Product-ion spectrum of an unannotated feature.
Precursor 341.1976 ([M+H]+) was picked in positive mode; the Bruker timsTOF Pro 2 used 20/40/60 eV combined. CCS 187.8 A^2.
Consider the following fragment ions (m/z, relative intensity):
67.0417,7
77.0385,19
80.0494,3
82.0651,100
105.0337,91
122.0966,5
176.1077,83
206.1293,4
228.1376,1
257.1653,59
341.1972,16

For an [M+H]+ ion, the uncharged species has mass 341.1976 - 1.0073 = 340.1903 Da.
Elemental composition C19H24N4O2 (+1.2 ppm, RDBE 10), picked from 38 formulas within 10 ppm.
So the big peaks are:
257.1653 C16H21N2O+, loss of C3H4N2O
176.1077 C11H14NO+, loss of C8H11N3O
122.0966 C8H12N+, loss of C11H13N3O2
105.0337 C7H5O+, loss of C12H20N4O; benzoyl
82.0651 C5H8N+, loss of C14H17N3O2
77.0385 C6H5+, loss of C13H20N4O2; phenyl
67.0417 C4H5N+, loss of C15H20N3O2
Structure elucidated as Cc1nnc(CN2C3CCC2CC(N(C)C(=O)c2ccccc2)C3)o1; its formula is C19H24N4O2.
